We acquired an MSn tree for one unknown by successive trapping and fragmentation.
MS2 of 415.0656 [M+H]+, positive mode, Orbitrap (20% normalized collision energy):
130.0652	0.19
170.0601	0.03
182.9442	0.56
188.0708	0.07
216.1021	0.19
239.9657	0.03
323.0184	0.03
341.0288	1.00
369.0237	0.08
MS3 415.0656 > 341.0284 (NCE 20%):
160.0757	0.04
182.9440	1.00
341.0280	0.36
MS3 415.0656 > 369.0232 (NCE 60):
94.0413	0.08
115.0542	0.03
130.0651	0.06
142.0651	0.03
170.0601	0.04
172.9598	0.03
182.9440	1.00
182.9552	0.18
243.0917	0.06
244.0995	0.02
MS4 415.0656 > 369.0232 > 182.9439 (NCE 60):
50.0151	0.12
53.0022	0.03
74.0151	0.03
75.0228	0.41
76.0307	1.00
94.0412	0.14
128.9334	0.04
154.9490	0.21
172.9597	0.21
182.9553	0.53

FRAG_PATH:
C20H20BrN2O3+ -(C3H6O2)-> C17H14BrN2O+
C20H20BrN2O3+ -(C2H6O)-> C18H14BrN2O2+ -(C11H10N2O)-> C7H4BrO+
Formula: C20H19BrN2O3
Class: Benzene and substituted derivatives
Smiles: CCOC(=O)C(Cc1c[nH]c2ccccc12)NC(=O)c1ccccc1Br
